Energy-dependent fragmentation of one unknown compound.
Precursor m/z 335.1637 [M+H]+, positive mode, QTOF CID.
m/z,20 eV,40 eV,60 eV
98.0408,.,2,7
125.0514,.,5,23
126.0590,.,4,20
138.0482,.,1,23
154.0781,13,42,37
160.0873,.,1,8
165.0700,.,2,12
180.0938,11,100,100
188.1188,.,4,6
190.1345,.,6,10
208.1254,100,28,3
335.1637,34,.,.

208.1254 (C11H15FN3+) is most intense at low collision energy but is overtaken by 180.0938 (C9H11FN3+) at high collision energy.
fragments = 208.1254 C11H15FN3+; 180.0938 C9H11FN3+; 154.0781 C7H9FN3+; 138.0482 C6H5FN3+; 126.0590 C6H7FN2+; 125.0514 C6H6FN2+
formula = C15H19FN6O2
smiles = CCc1ncnc(N2CCCC(n3cc(C(=O)OC)nn3)C2)c1F
name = methyl 1-[1-(6-ethyl-5-fluoropyrimidin-4-yl)piperidin-3-yl]-1H-1,2,3-triazole-4-carboxylate
